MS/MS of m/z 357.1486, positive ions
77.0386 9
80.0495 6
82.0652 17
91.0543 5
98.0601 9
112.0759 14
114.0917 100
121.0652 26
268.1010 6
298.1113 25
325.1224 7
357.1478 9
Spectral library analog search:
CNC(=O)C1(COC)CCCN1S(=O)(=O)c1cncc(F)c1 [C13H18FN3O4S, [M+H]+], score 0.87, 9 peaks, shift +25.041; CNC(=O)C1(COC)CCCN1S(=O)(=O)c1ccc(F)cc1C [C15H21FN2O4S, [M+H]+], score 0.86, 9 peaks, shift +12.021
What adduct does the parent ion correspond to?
[M+H]+
Which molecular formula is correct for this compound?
C16H24N2O5S
Indicative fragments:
77.0386 = phenyl
IHD?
6
Structure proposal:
CCOc1cccc(S(=O)(=O)N2CCCC2(COC)C(=O)NC)c1
Instrument:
Bruker timsTOF Pro 2
CE:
stepped 20/40/60 eV
Collision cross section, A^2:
180.6
